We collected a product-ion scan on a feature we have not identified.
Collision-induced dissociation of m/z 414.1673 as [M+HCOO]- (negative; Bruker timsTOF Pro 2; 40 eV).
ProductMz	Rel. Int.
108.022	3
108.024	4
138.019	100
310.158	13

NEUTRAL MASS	369.1689
PRECURSOR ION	C21H24N3O6-
FORMULA	C20H23N3O4
SMILES	O=C(COc1ccc([N+](=O)[O-])cc1)NC1CCCN(Cc2ccccc2)C1
NAME	N-(1-benzylpiperidin-3-yl)-2-(4-nitrophenoxy)acetamide
